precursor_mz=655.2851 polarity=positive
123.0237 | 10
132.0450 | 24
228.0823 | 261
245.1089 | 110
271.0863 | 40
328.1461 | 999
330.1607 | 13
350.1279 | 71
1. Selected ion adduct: [2M+H]+
2. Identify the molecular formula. C18H18FN3O2
3. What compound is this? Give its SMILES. O=C(NCc1cccc(NC(=O)c2ccc(F)cc2)c1)NC1CC1
4. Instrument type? Bruker timsTOF Pro 2
5. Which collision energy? stepped 20/40/60 eV
6. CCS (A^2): 249.8
